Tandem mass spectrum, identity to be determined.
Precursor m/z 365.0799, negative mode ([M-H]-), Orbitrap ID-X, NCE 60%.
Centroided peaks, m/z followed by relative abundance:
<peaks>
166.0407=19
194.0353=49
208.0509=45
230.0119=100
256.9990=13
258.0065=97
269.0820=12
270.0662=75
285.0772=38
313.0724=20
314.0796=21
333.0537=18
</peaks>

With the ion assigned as [M-H]-, the free molecule has mass 365.0799 + 1.0073 = 366.0872.
Within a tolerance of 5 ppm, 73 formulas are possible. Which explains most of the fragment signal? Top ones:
C14H16Cl2N8 -0.9 ppm, 94%
C11H25Cl2N2O5P -1.7 ppm, 96%
C9H13ClF2N10O2 -2.1 ppm, 96%
C19H15ClN4O2 -3.2 ppm, 96%
Rather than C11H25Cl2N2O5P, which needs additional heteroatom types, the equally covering C19H15ClN4O2 is selected (-3.2 ppm, RDBE 14).
Interpreting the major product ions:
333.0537 C18H10ClN4O-, loss of methanol (CH4O)
314.0796 C18H10N4O2-, loss of CH4Cl
313.0724 C18H9N4O2-, loss of CH5Cl
285.0772 C17H9N4O-, loss of C2H5ClO
258.0065 C12H5ClN3O2-, loss of C7H9N
256.9990 C12H4ClN3O2-, loss of C7H10N
230.0119 C11H5ClN3O-, loss of C8H9NO
208.0509 C12H6N3O-, loss of C7H8ClNO
194.0353 C11H4N3O-, loss of C8H10ClNO
Give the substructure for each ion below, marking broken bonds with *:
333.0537 *c1c(Cl)cc2c([nH]c3cnccc32)c1NC(=O)c1cccnc1C
258.0065 *Oc1c(Cl)cc2c([nH]c3cnccc32)c1NC(*)=O
256.9990 *Oc1c(Cl)cc2c([nH]c3cnccc32)c1NC(*)=O
230.0119 *Nc1c(O*)c(Cl)cc2c1[nH]c1cnccc12
Class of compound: Pyridoindoles
Annotation: COc1c(Cl)cc2c([nH]c3cnccc32)c1NC(=O)c1cccnc1C, C19H15ClN4O2
